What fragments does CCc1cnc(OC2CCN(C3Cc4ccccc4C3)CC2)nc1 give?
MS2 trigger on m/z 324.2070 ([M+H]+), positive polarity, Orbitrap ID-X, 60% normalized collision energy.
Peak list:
Strong: 117.069 / 125.071
Medium: 56.049 / 84.080 / 115.054 / 146.096
Weak: 55.054 / 91.054 / 200.143
